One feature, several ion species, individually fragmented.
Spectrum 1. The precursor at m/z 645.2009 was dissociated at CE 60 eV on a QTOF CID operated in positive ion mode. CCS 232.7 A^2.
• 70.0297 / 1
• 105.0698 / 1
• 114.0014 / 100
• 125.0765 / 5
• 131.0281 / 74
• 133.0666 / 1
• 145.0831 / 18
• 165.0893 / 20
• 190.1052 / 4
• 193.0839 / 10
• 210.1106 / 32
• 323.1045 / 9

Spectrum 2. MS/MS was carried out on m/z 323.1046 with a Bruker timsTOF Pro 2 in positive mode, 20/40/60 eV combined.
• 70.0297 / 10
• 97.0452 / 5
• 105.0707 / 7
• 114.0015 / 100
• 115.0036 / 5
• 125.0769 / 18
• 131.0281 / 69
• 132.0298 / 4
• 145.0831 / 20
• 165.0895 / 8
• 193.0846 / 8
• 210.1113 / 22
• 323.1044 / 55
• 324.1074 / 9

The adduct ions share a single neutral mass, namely 322.0968 from 645.2009 as [2M+H]+; 322.0973 from 323.1046 as [M+H]+.
Question: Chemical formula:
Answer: C13H17F3N2O2S
Question: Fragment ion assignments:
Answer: from the [M+H]+ precursor, 165.0895 C8H12F3+; 145.0831 C8H11F2+; 97.0452 C6H6F+; 70.0297 C3H4NO+
Question: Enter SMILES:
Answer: O=C(CC1CCC(C(F)(F)F)CC1)NCc1csc(=O)[nH]1
Question: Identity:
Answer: N-[(2-oxo-2,3-dihydro-1,3-thiazol-4-yl)methyl]-2-[4-(trifluoromethyl)cyclohexyl]acetamide
